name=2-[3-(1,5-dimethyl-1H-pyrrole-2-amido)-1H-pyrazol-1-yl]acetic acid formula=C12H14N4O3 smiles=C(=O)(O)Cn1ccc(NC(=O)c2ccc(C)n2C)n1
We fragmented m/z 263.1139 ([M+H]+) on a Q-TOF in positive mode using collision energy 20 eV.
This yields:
strong (>30%): 96.0812 [C6H10N+] 122.0606 [C7H8NO+] 263.1141 [C12H15N4O3+]
medium (5-30%): 245.1039 [C12H13N4O2+] 168.0407 [C6H6N3O3+]
weak (<5%): 81.0580 [C5H7N+]
CCS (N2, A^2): 161.2
